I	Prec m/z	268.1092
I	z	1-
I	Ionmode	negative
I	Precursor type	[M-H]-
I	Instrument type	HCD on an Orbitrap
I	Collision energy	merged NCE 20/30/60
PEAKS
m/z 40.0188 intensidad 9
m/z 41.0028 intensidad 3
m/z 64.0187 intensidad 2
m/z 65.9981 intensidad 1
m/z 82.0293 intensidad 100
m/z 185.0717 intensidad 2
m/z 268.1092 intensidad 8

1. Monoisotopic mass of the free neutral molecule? 269.1164
2. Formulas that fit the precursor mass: C15H15N3O2 (+0.2 ppm), C8H15N9S (-2.4 ppm), C12H19ClF3N (+2.5 ppm), C7H19N5O4S (+2.6 ppm); 9 CHNOPSFCl formulas within 5 ppm
3. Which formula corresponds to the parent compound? C15H15N3O2
4. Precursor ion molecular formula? C15H14N3O2-
5. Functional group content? amide, benzene ring, indole
6. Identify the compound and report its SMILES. Cc1ccc2[nH]c(C(=O)NCc3cc(C)on3)cc2c1
